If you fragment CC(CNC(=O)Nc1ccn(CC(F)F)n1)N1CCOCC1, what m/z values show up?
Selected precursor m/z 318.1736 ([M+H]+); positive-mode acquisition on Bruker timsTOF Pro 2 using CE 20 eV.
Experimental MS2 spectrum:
128.108  7% (C7H14NO+)
145.134  22% (C7H17N2O+)
171.114  5% (C8H15N2O2+)
174.048  6% (C6H6F2N3O+)
231.106  71% (C9H13F2N4O+)
318.174  100% (C13H22F2N5O2+)
